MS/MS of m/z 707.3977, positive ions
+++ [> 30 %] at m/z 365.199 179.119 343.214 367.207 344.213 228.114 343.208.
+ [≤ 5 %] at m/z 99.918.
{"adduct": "[2M+Na]+", "formula": "C19H26N4O2", "precursor_ion": "C38H52N8NaO4+", "fragments": "228.114 C13H14N3O+", "smiles": "CC(C)n1nc(-c2ccccc2)cc1NC(=O)NC1CCCCC1O", "instrument": "Bruker timsTOF Pro 2", "collision_energy": "60 eV", "ccs": "261.1"}
